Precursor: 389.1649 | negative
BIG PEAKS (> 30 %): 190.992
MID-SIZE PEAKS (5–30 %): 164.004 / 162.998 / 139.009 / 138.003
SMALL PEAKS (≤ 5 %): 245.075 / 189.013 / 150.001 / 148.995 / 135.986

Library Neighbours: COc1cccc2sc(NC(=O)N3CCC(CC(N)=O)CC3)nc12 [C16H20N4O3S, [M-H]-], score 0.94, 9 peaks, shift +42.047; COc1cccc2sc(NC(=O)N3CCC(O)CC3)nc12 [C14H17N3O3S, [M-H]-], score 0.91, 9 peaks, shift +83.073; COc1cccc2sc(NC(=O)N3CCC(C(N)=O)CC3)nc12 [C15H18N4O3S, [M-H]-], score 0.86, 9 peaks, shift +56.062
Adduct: [M-H]-
Candidate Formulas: C19H26N4O3S (-1.0 ppm), C14H30O12 (-4.0 ppm), C17H31N2O4PS (-5.2 ppm), C13H32FN4O2PS2 (+8.6 ppm); 109 CHNOPSFCl formulas within 10 ppm
Formula: C19H26N4O3S
Smiles: COc1cccc2sc(NC(=O)N3CCC(CN4CCOCC4)CC3)nc12
Instrument: Bruker timsTOF Pro 2
Collision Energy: 60 eV
Ccs: 207.5
